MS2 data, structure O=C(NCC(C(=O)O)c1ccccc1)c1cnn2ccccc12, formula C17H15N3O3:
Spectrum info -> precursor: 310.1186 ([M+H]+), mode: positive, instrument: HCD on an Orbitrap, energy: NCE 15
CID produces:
strong (>30%): 145.040 [C8H5N2O+]
medium (5-30%): 163.050 292.109 [C17H14N3O2+] 310.119 [C17H16N3O3+]
